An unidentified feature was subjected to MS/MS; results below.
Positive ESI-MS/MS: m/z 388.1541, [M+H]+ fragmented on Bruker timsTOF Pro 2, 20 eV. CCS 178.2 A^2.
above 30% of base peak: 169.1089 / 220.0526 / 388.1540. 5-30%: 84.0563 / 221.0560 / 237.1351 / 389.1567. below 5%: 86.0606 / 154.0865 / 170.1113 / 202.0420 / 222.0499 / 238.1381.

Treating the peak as [M+H]+ leaves a neutral of 388.1541 - 1.0073 = 387.1468 Da.
Taking C19H22ClN5O2 from the 99 candidates at 10 ppm (+1.6 ppm error, RDBE 11).
The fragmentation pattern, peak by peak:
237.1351 C11H17N4O2+, loss of C8H6ClN
220.0526 C12H11ClNO+, loss of C7H12N4O
169.1089 C7H13N4O+, loss of C12H10ClNO
86.0606 C4H8NO+, loss of C15H15ClN4O
84.0563 C3H6N3+, loss of C16H17ClN2O2
Structure: Cn1ncnc1C1COCCN1C(=O)CCCn1ccc2cc(Cl)ccc21 (C19H22ClN5O2).
